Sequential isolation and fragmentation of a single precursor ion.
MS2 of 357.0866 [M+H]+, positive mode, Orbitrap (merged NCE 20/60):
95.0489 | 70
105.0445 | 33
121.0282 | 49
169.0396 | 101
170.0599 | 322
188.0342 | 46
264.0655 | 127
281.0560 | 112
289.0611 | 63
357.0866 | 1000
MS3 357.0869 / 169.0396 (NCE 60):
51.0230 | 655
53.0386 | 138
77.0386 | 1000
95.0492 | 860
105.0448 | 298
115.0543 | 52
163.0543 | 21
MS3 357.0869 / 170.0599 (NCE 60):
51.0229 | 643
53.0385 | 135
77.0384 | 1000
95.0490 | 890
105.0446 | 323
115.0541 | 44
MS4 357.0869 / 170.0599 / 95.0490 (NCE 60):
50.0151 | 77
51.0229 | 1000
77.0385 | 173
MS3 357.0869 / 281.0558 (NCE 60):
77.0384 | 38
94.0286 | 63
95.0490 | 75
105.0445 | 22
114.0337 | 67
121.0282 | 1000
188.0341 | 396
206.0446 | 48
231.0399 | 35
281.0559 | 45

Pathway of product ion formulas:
C21H13N2O4+, minus C11H8O3 gives C10H5N2O+
C21H13N2O4+, minus C6H4 gives C15H9N2O4+
Question: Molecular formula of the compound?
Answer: C21H12N2O4
Question: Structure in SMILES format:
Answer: O=c1c2ccccc2oc2nc(-c3ccco3)n(-c3ccccc3)c(=O)c12
